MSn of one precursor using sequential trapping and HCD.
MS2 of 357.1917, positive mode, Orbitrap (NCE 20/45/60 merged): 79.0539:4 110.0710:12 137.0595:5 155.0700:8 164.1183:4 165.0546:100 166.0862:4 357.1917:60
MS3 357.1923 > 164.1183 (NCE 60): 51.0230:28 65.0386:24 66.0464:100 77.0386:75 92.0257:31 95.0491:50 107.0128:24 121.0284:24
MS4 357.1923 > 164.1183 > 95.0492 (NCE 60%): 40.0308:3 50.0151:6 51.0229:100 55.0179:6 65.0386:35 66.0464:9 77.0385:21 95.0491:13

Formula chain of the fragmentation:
C19H25N4O3+ -(C10H11NO3)-> C9H14N3+
{"adduct": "[M+H]+", "formula": "C19H24N4O3", "smiles": "COc1ccc(C(=O)N2CCC(Nc3ccnc(C)n3)CC2)cc1OC"}
